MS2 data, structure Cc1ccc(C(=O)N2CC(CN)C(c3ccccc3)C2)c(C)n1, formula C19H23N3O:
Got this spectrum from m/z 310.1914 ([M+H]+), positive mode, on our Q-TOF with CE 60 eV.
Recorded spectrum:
intense, 30-100%: [77.039 [C6H5+] / 106.066 [C7H8N+]]
moderate, 5-30%: [79.055 [C6H7+] / 134.061 [C8H8NO+]]
faint, 0-5%: [80.050 [C5H6N+] / 93.058 [C6H7N+] / 108.082 [C7H10N+] / 131.086 [C10H11+] / 136.077 [C8H10NO+]]
Ion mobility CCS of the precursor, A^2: 182.0
